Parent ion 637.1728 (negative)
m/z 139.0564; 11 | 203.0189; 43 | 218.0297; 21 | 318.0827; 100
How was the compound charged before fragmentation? [2M-H]-. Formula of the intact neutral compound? C13H18FNO5S. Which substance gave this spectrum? (2S)-2-(3-fluoro-4-methoxy-2-methylbenzenesulfonamido)-3-methylbutanoic acid. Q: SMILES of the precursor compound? COc1ccc(S(=O)(=O)NC(C(=O)O)C(C)C)c(C)c1F. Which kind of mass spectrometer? Bruker timsTOF Pro 2. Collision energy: stepped 20/40/60 eV. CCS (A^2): 226.6.
